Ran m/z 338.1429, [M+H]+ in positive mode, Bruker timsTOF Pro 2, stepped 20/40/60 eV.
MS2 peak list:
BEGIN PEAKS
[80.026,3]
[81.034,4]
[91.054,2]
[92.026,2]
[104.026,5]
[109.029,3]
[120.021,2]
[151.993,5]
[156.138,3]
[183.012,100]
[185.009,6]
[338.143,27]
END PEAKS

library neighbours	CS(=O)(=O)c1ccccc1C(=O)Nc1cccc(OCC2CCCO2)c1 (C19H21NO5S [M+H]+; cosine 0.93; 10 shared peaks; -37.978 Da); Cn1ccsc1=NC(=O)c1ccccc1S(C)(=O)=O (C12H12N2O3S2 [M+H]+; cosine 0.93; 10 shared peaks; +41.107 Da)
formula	C17H23NO4S
smiles	CS(=O)(=O)c1ccccc1C(=O)N1CCC(C2CCOC2)CC1
